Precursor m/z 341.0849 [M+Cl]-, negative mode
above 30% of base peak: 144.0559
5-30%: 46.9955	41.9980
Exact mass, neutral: 306.1150
Which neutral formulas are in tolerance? C9H21F2N2O5P (-0.4 ppm), C14H18N4O2S (+1.5 ppm), C12H20FN2O4P (+3.4 ppm), C12H23N2O3PS (-3.9 ppm); 20 CHNOPSFCl formulas within 5 ppm
Molecular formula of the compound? C14H18N4O2S
MS2 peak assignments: 46.9955 CH3S-; 41.9980 CNO-
Characteristic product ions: 41.9980 = cyanate
What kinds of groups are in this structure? amide; alcohol; thioether; pyridine; pyrazole
Proposed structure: CSCCC(CO)NC(=O)c1cc(-c2ccccn2)n[nH]1
Instrument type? Orbitrap ID-X
Energy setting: NCE 60
